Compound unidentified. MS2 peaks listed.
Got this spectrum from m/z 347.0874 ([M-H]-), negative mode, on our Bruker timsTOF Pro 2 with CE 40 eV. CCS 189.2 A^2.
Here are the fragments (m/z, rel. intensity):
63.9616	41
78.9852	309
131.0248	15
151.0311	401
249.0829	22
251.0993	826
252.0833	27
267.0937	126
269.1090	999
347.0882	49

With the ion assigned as [M-H]-, the free molecule has mass 347.0874 + 1.0073 = 348.0947.
formula_candidates=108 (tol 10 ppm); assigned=C17H17FN2O3S; error=+0.8 ppm; rdbe=10
Subformula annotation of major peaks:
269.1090 C16H14FN2O-, loss of CH2O2S
267.0937 C16H12FN2O-, loss of CH4O2S
251.0993 C16H12FN2-, loss of CH4O3S
151.0311 C7H4FN2O-, loss of C10H12O2S
78.9852 CH3O2S-, loss of C16H13FN2O
63.9616 O2S-, loss of C17H16FN2O
Annotated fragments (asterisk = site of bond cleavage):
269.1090 *Nc1cc(F)ccc1NC(=O)c1cccc2c1CCC2
267.0937 *Nc1cc(F)ccc1NC(=O)c1cccc2c1CCC2
151.0311 *Nc1cc(F)ccc1NC(*)=O
78.9852 *S(C)(=O)=O
Hit: N-(4-fluoro-2-methanesulfonamidophenyl)-2,3-dihydro-1H-indene-4-carboxamide, C17H17FN2O3S, CS(=O)(=O)Nc1cc(F)ccc1NC(=O)c1cccc2c1CCC2
